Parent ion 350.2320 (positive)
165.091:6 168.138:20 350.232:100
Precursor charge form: [M+H]+. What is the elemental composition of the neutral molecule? C20H31NO4. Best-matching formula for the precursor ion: C20H32NO4+. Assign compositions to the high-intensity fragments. 168.138 C10H18NO+; 165.091 C10H13O2+. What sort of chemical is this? Benzenoids > Phenols > Tyrosols and derivatives. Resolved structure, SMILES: COc1ccc(CCOC2CCCCC2N2CCC(O)C2)cc1OC. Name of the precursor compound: Vernakalant. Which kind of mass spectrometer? Orbitrap ID-X. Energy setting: NCE 20.
